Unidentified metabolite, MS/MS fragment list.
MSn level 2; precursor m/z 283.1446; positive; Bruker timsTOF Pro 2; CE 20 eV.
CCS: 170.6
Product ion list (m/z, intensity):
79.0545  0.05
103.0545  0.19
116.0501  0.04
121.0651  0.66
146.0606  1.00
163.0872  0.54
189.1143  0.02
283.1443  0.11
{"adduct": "[M+H]+", "formula": "C17H18N2O2", "smiles": "COc1cc(C#N)ccc1CNC(CO)c1ccccc1"}
